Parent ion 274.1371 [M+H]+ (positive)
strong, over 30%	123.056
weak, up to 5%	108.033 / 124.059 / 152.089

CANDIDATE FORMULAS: C15H19N3S (-0.5 ppm), C11H22ClF2NO2 (-3.3 ppm), C12H17F2N3O2 (+3.4 ppm); 15 CHNOPSFCl formulas within 10 ppm
FORMULA: C12H17F2N3O2
GROUPS: amide, alcohol, piperidine, pyrazole
SMILES: CCc1cc(C(=O)N2CCC(F)(F)C(CO)C2)[nH]n1
INSTRUMENT: Bruker timsTOF Pro 2
COLLISION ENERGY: 40 eV
